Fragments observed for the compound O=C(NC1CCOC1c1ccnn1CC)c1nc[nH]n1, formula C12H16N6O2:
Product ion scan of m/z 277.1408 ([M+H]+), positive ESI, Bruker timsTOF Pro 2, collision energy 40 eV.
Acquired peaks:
95.025 629 C4H3N2O+
96.020 999 C3H2N3O+
119.061 482 C7H7N2+
162.067 667 C8H8N3O+
163.063 388 C7H7N4O+
190.098 688 C10H12N3O+
208.109 624 C10H14N3O2+
213.089 354 C10H9N6+
